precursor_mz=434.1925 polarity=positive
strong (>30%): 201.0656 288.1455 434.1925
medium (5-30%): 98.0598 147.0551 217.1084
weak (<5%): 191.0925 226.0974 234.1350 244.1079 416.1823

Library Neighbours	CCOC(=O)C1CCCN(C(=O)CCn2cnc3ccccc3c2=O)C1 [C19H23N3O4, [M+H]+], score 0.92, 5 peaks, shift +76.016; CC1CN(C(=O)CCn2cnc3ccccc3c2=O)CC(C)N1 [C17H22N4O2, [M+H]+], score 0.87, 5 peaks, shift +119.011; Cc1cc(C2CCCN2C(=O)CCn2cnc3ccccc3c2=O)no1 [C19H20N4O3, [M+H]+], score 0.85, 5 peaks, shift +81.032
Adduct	[M+H]+
Candidate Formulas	C22H23N7O3 (-2.3 ppm), C13H30F2N7O3PS (+3.6 ppm), C21H30ClF2NO4 (+4.8 ppm); 71 CHNOPSFCl formulas within 5 ppm
Formula	C22H23N7O3
Groups	amide; benzene ring; pyrazole; pyrimidine
Smiles	Cc1cc(C)n(-c2ccc(=O)n(CCNC(=O)CCn3cnc4ccccc4c3=O)n2)n1
Instrument	Orbitrap ID-X
Collision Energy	NCE 20%
